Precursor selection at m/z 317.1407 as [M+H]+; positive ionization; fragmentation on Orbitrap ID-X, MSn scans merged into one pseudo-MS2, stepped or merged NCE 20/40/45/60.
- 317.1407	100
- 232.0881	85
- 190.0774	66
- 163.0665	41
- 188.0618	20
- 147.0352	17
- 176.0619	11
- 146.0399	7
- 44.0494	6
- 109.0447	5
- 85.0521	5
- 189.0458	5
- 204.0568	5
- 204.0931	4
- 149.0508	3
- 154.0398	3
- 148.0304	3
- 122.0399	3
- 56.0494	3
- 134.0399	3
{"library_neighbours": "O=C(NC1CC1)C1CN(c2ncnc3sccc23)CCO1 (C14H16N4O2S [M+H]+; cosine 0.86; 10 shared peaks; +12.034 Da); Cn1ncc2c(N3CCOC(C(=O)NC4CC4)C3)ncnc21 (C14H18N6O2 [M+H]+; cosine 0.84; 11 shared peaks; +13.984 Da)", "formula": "C16H17FN4O2", "diagnostic_ions": "109.0447 = fluorobenzyl", "groups": "amide; benzene ring; morpholine; pyrimidine; aryl fluoride", "smiles": "O=C(NC1CC1)C1CN(c2ncnc3ccc(F)cc23)CCO1"}
